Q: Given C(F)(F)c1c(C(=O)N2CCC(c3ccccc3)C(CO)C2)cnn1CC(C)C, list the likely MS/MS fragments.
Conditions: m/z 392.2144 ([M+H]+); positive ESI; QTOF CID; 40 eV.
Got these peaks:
mass	372.2080	201.0837	192.1134	183.0930	179.0817	174.1279	165.1028	145.0212	127.0306	123.0195
norm. int.	14	50	2	7	3	3	3	100	5	2
